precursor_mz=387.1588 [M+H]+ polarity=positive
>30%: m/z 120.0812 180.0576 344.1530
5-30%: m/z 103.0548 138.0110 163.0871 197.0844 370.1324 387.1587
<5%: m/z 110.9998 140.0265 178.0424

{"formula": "C20H23ClN4O2", "diagnostic_ions": "120.0812 = phenylalanine immonium", "smiles": "NC(=O)NC(Cc1ccccc1)C(=O)NC1CCN(c2ccc(Cl)cc2)C1", "instrument": "Bruker timsTOF Pro 2", "collision_energy": "20/40/60 eV combined", "ccs": "195.1"}
